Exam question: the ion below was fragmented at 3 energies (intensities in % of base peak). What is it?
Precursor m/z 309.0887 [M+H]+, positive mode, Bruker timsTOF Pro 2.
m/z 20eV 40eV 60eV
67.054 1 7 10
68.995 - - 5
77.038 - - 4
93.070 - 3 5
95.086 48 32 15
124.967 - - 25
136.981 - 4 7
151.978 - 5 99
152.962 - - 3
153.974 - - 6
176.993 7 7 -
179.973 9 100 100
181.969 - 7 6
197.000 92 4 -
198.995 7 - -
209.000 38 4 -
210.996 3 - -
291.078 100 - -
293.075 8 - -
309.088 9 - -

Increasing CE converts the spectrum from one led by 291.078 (C12H14F3N2OS+) to one led by 179.973 (C5HF3NOS+).
Question: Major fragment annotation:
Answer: 291.078 C12H14F3N2OS+, 209.000 C6H4F3N2OS+, 197.000 C5H4F3N2OS+, 179.973 C5HF3NOS+, 151.978 C4HF3NS+, 95.086 C7H11+
Question: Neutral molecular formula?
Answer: C12H15F3N2O2S
Question: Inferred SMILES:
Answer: O=C(NCC1CCCCC1O)c1ncsc1C(F)(F)F
